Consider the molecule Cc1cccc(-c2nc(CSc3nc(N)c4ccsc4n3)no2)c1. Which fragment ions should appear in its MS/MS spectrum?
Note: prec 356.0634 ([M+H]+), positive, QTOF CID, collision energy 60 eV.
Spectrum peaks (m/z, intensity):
mz_values = [91.055, 118.066, 123.002, 135.002, 137.017, 150.012, 166.974, 184.000];
intensity_values = [63, 100, 41, 42, 28, 61, 66, 26];
ann = ["C7H7+", "", "", "C6H3N2S+", "C6H5N2S+", "C6H4N3S+", "C6H3N2S2+", "C6H6N3S2+"]
